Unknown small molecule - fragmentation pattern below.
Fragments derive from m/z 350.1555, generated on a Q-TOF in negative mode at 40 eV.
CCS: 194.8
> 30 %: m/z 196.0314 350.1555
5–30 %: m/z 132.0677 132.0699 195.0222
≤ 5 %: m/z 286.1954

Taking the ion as [M-H]-, the neutral mass is 350.1555 + 1.0073 = 351.1628 Da.
Formula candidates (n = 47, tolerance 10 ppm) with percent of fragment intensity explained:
C17H25N3O3S +3.2 ppm, 100%
C12H26ClN7OS +5.6 ppm, 97%
C11H26N7O2PS +6.1 ppm, 97%
C10H22FN9O2S +7.6 ppm, 97%
On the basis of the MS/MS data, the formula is C17H25N3O3S (+3.2 ppm; 7 rings and double bonds).
MS2 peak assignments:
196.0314 C8H8N2O2S-, loss of C9H16NO
195.0222 C8H7N2O2S-, loss of C9H17NO
132.0699 C8H8N2-, loss of C9H16NO3S
This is 1-[2-(2-ethylpiperidin-1-yl)acetyl]-2,3-dihydro-1H-indole-5-sulfonamide (C17H25N3O3S): CCC1CCCCN1CC(=O)N1CCc2cc(S(N)(=O)=O)ccc21
